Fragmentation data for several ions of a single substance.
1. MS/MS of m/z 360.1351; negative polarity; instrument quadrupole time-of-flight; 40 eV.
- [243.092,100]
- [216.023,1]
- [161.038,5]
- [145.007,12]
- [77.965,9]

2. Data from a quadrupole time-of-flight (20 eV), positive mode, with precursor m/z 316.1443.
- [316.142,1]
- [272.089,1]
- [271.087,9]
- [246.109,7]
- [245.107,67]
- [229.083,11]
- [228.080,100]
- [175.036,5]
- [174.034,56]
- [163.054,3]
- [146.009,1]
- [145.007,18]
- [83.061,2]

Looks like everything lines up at 315.1369 from 360.1351 as [M+HCOO]-; 315.1370 from 316.1443 as [M+H]+ neutral.
Write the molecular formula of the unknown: C12H21N5O3S. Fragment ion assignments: from the [M+HCOO]- precursor, 243.092 C9H15N4O2S-, 161.038 C5H9N2O2S-, 145.007 C4H5N2O2S-, 77.965 NO2S-. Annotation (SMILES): CCNC(=O)NC1CCN(S(=O)(=O)c2cnn(C)c2)CC1.
